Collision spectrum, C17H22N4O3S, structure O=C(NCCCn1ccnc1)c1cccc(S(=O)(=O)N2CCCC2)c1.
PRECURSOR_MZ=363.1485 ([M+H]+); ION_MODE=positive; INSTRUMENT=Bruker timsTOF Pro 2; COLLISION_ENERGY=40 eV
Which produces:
> 30 %:
238.0538 [C11H12NO3S+]; 295.1124 [C14H19N2O3S+]
5–30 %:
168.9963 [C7H5O3S+]; 105.0347 [C7H5O+]; 190.0872
≤ 5 %:
162.0922 [C10H12NO+]
